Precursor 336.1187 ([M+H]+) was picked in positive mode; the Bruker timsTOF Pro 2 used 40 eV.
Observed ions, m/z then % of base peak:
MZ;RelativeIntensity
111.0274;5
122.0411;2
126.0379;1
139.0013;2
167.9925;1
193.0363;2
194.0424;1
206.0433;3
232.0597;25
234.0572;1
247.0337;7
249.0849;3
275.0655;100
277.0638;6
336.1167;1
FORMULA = C16H18FN3O2S
NAME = 1-[2-(4-fluorophenyl)-4,5,6,7-tetrahydro-1,3-benzothiazol-7-yl]-3-(2-hydroxyethyl)urea
SMILES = O=C(NCCO)NC1CCCc2nc(-c3ccc(F)cc3)sc21
